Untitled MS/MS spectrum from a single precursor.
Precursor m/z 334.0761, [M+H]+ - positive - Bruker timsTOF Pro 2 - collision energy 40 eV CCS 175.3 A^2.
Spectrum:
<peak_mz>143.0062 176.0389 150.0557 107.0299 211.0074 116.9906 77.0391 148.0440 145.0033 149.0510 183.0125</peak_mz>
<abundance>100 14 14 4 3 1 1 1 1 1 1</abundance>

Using [M+H]+, the arithmetic 334.0761 - 1.0073 gives 333.0688 Da for M.
Elemental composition C16H13ClFN3O2 (+2.4 ppm, RDBE 11), picked from 79 formulas within 10 ppm.
Given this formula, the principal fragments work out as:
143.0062 C7H5ClF+, loss of C9H9N3O2
107.0299 C7H4F+, loss of C9H10ClN3O2
Fragment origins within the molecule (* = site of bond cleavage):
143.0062 *Cc1cccc(Cl)c1F
107.0299 *Cc1cccc(*)c1F
Spectrum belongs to 3-{3-[(3-chloro-2-fluorophenyl)methyl]-1,2,4-oxadiazol-5-yl}-4,5,6,7-tetrahydro-1,2-benzoxazole (C16H13ClFN3O2); structure given as Fc1c(Cl)cccc1Cc1noc(-c2noc3c2CCCC3)n1.
